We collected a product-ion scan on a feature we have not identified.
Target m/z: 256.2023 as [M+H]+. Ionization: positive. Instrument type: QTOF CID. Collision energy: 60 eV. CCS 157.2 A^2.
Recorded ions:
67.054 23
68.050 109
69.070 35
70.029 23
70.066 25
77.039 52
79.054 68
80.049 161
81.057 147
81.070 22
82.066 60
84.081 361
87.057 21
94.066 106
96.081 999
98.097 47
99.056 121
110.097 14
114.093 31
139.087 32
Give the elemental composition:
C13H25N3O2
Annotated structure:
CC(C)(O)CCN1CCCC(N2CCNC2=O)C1
